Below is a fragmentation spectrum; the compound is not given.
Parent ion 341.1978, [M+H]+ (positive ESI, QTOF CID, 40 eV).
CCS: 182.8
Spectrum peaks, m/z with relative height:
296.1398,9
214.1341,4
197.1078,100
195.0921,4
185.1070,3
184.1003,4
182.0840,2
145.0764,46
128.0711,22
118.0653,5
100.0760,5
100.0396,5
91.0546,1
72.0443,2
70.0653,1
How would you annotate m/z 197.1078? C13H13N2+
Characteristic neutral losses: C2H7N (dimethylamine or ethylamine) to 296.1398
Which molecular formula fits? C19H24N4O2
How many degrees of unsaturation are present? 10
Substructures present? amide; benzene ring; pyrrolidine; imidazole
Resolved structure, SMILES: CCNC(=O)CCC(=O)N1CCCC1c1nc(-c2ccccc2)c[nH]1
